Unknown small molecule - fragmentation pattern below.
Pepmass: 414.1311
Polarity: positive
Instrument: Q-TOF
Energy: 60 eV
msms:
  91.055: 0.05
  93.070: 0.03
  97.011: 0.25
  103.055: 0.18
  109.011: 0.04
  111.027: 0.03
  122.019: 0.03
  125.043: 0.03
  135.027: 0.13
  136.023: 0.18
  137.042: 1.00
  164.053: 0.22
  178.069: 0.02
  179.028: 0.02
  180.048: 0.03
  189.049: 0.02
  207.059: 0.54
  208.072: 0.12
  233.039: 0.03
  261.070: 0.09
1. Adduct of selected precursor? [M+H]+
2. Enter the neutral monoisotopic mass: 413.1232
3. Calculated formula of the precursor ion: C21H24N3O2S2+
4. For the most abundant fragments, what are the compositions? 207.059 C10H11N2OS+, 164.053 C9H10NS+, 137.042 C8H9S+, 136.023 C7H6NS+, 135.027 C8H7S+, 122.019 C7H6S+, 109.011 C6H5S+, 97.011 C5H5S+
5. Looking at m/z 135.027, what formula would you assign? C8H7S+
6. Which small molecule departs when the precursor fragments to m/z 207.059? C11H13NOS
7. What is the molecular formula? C21H23N3O2S2
8. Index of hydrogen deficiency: 12
9. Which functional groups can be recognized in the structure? amide, thiophene, pyrimidine
10. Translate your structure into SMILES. CC1c2ccsc2CCN1C(=O)CCn1cnc2sc3c(c2c1=O)CCCC3
